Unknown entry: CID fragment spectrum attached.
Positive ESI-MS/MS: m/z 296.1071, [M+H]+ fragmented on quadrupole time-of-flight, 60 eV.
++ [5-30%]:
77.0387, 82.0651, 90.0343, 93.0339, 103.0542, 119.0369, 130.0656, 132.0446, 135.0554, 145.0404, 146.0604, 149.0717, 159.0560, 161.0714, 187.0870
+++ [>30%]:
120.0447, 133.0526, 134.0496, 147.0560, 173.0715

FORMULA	C13H17N3O3S
SMILES	CS(=O)(=O)NC1CCCN(c2nc3ccccc3o2)C1
